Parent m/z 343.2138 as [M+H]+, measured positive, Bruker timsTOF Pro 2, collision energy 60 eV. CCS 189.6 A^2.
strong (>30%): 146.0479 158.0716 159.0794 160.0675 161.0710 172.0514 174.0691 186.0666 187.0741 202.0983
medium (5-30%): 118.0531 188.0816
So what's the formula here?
C19H26N4O2
Putative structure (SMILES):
COc1cccc2ncnc(N3CCN(CC4CCOCC4)CC3)c12
